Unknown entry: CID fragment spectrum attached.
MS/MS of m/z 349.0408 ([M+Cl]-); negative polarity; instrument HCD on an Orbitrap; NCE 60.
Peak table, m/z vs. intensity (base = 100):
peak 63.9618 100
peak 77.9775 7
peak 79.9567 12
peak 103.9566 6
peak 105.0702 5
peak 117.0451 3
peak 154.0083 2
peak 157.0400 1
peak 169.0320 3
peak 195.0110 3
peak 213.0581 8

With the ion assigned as [M+Cl]-, the free molecule has mass 349.0408 - 34.9694 = 314.0714.
There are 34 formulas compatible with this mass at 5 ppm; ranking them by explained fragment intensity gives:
C16H14N2O3S -3.5 ppm, 100%
C9H19N2O6PS +4.0 ppm, 95%
C8H18N4O5S2 -1.5 ppm, 92%
Top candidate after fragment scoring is C16H14N2O3S at -3.5 ppm with RDBE 11.
Proposed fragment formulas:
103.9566 C2O3S-, loss of C14H14ClN2
79.9567 O3S-, loss of C16H14ClN2
77.9775 CH2O2S-, loss of C15H12ClN2O
63.9618 O2S-, loss of C16H14ClN2O
Fragment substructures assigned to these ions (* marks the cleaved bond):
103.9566 *C(=O)CS(*)(=O)=O
In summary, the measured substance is N#Cc1ccc(NC(=O)CS(=O)(=O)Cc2ccccc2)cc1, of composition C16H14N2O3S.
